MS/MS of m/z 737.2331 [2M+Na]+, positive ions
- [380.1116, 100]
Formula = C19H19NO6
Fragments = 380.1116 C19H19NNaO6+
Rdbe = 11
Instrument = Bruker timsTOF Pro 2
Collision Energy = 40 eV
Ccs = 253.6
